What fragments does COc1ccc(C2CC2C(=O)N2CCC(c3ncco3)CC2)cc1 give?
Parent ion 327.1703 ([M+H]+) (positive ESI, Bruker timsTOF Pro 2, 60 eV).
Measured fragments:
91.0548	56
114.0470	40
115.0548	82
131.0496	100
132.0574	90
142.0418	73
144.0575	28
160.0524	99
Collision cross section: 180.0
